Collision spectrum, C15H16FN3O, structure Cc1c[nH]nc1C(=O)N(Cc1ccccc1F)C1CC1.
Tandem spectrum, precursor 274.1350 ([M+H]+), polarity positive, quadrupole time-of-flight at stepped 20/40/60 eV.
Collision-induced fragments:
STRONG (30-100%): [109.045]
MEDIUM (5-30%): [83.030 149.076 166.103]
WEAK (0-5%): [217.077 274.135]
CCS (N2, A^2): 161.6
